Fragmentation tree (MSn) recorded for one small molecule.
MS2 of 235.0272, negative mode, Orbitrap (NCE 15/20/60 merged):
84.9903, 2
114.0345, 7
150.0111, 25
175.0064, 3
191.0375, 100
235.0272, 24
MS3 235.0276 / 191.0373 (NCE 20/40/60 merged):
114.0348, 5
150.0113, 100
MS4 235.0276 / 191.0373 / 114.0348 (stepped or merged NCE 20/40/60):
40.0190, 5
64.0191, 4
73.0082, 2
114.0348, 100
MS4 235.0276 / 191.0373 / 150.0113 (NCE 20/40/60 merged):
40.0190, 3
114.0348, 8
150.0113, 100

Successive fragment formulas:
C11H8ClN2O2-, minus CO2 gives C10H8ClN2-, minus C2H3N gives C8H5ClN-
{"adduct": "[M-H]-", "formula": "C11H9ClN2O2", "smiles": "Cc1nn(-c2ccc(Cl)cc2)cc1C(=O)O"}
